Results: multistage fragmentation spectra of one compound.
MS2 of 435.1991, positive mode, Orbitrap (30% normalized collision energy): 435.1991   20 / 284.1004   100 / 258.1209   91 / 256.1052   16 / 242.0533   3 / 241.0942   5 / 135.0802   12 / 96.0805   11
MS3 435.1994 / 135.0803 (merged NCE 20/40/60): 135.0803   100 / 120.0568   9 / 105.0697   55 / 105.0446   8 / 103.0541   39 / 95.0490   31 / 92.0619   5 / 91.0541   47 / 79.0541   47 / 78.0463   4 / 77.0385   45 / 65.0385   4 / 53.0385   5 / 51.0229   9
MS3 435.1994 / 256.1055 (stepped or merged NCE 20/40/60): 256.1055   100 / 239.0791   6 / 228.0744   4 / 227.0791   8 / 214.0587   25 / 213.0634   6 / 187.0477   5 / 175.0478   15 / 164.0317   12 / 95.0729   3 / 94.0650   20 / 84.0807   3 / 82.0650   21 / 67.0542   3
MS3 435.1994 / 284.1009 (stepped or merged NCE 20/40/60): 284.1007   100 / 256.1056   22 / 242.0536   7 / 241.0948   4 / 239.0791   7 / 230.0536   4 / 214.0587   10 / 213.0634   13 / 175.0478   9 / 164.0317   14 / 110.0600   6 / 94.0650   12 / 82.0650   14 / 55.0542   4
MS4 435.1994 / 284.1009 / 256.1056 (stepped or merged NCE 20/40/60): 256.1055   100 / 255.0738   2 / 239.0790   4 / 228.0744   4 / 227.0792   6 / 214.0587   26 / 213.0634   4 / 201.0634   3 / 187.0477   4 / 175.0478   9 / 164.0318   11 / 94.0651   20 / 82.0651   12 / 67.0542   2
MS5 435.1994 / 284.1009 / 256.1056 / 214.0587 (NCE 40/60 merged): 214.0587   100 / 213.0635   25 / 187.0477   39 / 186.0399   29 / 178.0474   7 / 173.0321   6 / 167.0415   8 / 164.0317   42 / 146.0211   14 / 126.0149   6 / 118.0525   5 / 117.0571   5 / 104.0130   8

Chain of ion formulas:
C22H26F3N4O2+, minus C13H15F3N4O gives C9H11O+
C22H26F3N4O2+, minus C10H13NO2 gives C12H13F3N3+
C22H26F3N4O2+, minus C9H13NO gives C13H13F3N3O+, minus CO gives C12H13F3N3+, minus C3H6 gives C9H7F3N3+
Which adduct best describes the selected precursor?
[M+H]+
Proposed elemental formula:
C22H25F3N4O2
Library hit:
N-[2-(4-methoxyphenyl)ethyl]-5-[5-(trifluoromethyl)pyridin-2-yl]-octahydropyrrolo[3,4-b]pyrrole-1-carboxamide
Resolved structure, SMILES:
COc1ccc(CCNC(=O)N2CCC3CN(c4ccc(C(F)(F)F)cn4)CC32)cc1
